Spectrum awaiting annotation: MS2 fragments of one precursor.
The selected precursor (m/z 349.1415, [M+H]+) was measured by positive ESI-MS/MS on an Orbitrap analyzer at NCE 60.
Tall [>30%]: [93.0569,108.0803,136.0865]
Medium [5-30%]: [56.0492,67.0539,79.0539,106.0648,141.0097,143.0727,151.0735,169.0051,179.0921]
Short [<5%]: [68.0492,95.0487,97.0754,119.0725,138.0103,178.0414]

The [M+H]+ assignment implies a neutral mass of 349.1415 - 1.0073 = 348.1342 Da.
Taking C17H21ClN4O2 from the 45 candidates at 5 ppm (-3.1 ppm error, RDBE 9).
Diagnostic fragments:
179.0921 C8H11N4O+, loss of C9H11ClO
178.0414 C10H9ClN+, loss of C7H13N3O2
169.0051 C8H6ClO2+, loss of C9H16N4
143.0727 C10H9N+, loss of C7H13ClN3O2
141.0097 C7H6ClO+, loss of C10H16N4O
136.0865 C7H10N3+, loss of C10H12ClNO2
95.0487 C6H7O+, loss of C11H15ClN4O
93.0569 C6H7N+, loss of C11H15ClN3O2
56.0492 C3H6N+, loss of C14H16ClN3O2
Parts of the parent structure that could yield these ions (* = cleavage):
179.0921 *C(=O)NC1CCc2nnn(C)c2C1
169.0051 *Oc1c(Cl)cccc1CC(*)=O
136.0865 *C1CCc2nnn(C)c2C1
These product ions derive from C1c2c(nnn2C)CCC1NC(=O)Cc1cccc(Cl)c1OCC, molecular formula C17H21ClN4O2.
